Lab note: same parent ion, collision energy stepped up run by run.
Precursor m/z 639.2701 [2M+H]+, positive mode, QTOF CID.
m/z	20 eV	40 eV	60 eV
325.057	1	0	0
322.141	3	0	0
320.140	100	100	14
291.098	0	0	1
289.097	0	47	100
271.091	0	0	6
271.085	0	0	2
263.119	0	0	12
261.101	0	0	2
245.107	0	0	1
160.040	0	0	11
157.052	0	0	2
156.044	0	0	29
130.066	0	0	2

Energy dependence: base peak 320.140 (C19H18N3O2+) at low CE -> 289.097 (C18H13N2O2+) at high CE.
Give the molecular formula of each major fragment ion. 320.140 C19H18N3O2+; 289.097 C18H13N2O2+; 263.119 C17H15N2O+; 160.040 C9H6NO2+; 156.044 C10H6NO+. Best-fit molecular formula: C19H17N3O2. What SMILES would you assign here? CNC(=O)c1cccc(NC(=O)c2ccc3ncccc3c2)c1C.
